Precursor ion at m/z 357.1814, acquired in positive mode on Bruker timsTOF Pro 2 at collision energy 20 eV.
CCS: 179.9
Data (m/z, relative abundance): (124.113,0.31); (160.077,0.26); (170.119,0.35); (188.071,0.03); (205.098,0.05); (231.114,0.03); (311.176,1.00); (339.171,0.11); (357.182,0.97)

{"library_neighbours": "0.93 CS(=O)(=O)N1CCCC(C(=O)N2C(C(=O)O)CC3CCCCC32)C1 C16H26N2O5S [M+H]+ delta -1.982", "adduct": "[M+H]+", "candidate_formulas": "C20H24N2O4 (+1.4 ppm), C17H25FN2O5 (-1.8 ppm), C18H29O5P (-3.2 ppm), C16H20N8O2 (+9.0 ppm), C12H25FN4O7 (+9.5 ppm); 61 CHNOPSFCl formulas within 10 ppm", "formula": "C20H24N2O4", "groups": "carboxylic acid, amide, lactam, benzene ring, pyrrolidine", "smiles": "CN1C(=O)CC(C(=O)N2C(C(=O)O)CC3CCCCC32)c2ccccc21"}
